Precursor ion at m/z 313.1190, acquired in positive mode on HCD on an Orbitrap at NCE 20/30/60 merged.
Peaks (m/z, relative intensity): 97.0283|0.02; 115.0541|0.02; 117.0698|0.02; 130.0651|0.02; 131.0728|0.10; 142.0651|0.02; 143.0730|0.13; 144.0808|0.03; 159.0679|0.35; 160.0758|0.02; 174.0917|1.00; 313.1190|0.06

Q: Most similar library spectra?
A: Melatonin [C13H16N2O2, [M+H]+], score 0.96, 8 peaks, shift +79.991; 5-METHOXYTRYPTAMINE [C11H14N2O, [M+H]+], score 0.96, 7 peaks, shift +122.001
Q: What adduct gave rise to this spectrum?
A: [M+H]+
Q: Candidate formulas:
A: C10H16N8O2S (+0.1 ppm), C17H16N2O4 (+2.3 ppm), C20H15F3 (-2.8 ppm); 22 CHNOPSFCl formulas within 5 ppm
Q: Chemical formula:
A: C17H16N2O4
Q: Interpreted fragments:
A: 174.0917 C11H12NO+, 159.0679 C10H9NO+, 143.0730 C10H9N+, 131.0728 C9H9N+
Q: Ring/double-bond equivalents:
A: 11
Q: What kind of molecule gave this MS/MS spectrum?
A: Organoheterocyclic compounds > Indoles and derivatives > Indoles
Q: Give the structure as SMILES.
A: COc1ccc2[nH]cc(CCNC(=O)c3cc(=O)cco3)c2c1
Q: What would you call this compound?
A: Piromelatine
